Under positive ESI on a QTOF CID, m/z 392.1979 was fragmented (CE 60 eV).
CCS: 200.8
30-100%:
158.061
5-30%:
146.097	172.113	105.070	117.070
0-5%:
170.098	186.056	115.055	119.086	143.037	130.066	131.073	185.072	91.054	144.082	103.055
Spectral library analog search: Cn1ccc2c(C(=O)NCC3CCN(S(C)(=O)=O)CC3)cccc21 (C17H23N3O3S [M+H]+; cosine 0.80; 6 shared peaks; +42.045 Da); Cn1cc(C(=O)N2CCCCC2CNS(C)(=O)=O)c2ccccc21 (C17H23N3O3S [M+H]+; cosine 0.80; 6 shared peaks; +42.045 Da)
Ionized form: [M+H]+
What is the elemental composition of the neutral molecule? C23H25N3O3
Label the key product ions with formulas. 172.113 C12H14N+; 158.061 C10H8NO+; 146.097 C10H12N+; 117.070 C9H9+; 105.070 C8H9+
Q: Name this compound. N-[2-hydroxy-3-(1,2,3,4-tetrahydroisoquinolin-2-yl)propyl]-6-methoxyquinoline-2-carboxamide
In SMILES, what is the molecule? COc1ccc2nc(C(=O)NCC(O)CN3CCc4ccccc4C3)ccc2c1
